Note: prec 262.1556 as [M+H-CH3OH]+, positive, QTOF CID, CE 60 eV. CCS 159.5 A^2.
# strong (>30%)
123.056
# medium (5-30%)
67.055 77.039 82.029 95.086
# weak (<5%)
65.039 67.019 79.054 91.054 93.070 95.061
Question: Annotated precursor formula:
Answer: C14H20N3O2+
Question: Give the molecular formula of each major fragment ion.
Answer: 123.056 C6H7N2O+, 95.086 C7H11+, 67.055 C5H7+
Question: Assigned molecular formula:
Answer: C15H23N3O3
Question: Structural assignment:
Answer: COC(=O)C1CCCCCC1NC(=O)c1cn(C)nc1C
